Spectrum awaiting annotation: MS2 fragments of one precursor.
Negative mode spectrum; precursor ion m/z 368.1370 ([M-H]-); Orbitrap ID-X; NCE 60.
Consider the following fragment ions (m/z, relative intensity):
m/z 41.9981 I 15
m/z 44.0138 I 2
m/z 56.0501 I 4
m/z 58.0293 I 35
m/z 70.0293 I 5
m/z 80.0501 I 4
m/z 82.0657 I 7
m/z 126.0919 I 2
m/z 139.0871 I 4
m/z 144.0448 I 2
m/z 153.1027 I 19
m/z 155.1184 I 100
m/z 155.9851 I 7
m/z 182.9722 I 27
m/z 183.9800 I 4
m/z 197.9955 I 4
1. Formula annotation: C17H24ClN3O4
2. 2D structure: COc1cc(NC(=O)N2CCCC(CNC(C)=O)C2)c(OC)cc1Cl
